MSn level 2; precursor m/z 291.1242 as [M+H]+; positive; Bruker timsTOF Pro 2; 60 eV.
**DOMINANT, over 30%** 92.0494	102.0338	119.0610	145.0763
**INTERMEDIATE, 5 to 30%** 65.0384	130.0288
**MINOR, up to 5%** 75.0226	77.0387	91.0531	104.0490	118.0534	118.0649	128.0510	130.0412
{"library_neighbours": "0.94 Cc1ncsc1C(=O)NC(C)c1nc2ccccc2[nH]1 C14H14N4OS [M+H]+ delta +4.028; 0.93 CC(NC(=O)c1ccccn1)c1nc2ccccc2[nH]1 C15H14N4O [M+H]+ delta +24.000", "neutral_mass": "290.1168", "candidate_formulas": "C17H14N4O (+0.6 ppm), C9H15F5N4O (+1.1 ppm), C17H19FOS (+9.9 ppm); 32 CHNOPSFCl formulas within 10 ppm", "formula": "C17H14N4O", "fragments": "145.0763 C9H9N2+; 130.0288 C8H4NO+; 119.0610 C7H7N2+; 118.0649 C8H8N+; 102.0338 C7H4N+; 92.0494 C6H6N+; 77.0387 C6H5+; 75.0226 C6H3+", "smiles": "CC(NC(=O)c1ccc(C#N)cc1)c1nc2ccccc2[nH]1"}
